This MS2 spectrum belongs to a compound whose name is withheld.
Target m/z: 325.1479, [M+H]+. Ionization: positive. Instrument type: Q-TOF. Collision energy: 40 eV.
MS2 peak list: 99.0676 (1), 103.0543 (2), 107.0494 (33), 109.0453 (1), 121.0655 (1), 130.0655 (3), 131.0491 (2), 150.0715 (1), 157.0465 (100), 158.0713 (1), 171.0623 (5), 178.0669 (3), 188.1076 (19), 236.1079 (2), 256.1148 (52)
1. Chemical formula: C15H18F2N4O2
2. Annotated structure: CC(Cn1cncn1)NC(=O)CCc1ccc(OC(F)F)cc1
